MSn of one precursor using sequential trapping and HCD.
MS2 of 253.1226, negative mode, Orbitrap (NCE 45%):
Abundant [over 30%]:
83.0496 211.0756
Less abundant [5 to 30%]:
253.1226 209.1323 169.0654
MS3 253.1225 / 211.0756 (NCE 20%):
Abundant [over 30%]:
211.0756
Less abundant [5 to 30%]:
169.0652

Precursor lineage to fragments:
C17H17O2-, minus C3H6 gives C14H11O2-
1. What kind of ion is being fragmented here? [M-H]-
2. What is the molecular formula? C17H18O2
3. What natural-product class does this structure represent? Shikimates and Phenylpropanoids; Stilbenoids
4. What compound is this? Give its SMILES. CC(C)c1c(O)cc(C=Cc2ccccc2)cc1O
5. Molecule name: Benvitimod
6. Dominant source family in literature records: Morganellaceae
